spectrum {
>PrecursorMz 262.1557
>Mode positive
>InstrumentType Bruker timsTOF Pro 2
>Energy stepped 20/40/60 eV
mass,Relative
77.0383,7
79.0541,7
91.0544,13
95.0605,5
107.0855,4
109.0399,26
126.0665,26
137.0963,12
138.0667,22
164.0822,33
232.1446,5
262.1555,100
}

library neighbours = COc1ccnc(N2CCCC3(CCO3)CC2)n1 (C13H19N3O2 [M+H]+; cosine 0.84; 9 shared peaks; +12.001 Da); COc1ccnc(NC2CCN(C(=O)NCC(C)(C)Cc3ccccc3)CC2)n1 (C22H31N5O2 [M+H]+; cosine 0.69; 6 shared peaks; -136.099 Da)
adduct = [M+H-H2O]+
candidate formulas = C14H21N3O3 (+2.5 ppm), C12H23F2N3S (+3.3 ppm), C13H26ClNO3 (-4.1 ppm), C12H18FN7 (-6.4 ppm), C14H21F4N (-7.3 ppm); 11 CHNOPSFCl formulas within 10 ppm
formula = C14H21N3O3
smiles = COc1ccnc(NCC2(C3(O)CCOCC3)CC2)n1
name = 4-(1-{[(4-methoxypyrimidin-2-yl)amino]methyl}cyclopropyl)oxan-4-ol
